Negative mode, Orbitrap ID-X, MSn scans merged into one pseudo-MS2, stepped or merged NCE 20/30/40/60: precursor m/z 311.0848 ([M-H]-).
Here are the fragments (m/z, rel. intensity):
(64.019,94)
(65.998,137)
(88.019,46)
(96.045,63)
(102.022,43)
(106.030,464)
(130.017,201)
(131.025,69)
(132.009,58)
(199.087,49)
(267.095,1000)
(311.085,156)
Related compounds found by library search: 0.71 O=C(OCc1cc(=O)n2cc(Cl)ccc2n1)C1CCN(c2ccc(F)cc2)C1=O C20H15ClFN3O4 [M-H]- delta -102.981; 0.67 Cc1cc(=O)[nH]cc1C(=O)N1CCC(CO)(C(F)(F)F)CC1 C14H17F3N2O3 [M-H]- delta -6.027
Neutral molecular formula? C14H14F2N2O4
Which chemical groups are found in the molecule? carboxylic acid, amide, furan
Connectivity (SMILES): o1cc(C(=O)O)c2[nH]c(C(=O)NC(C)(CC=C)C(F)F)cc12
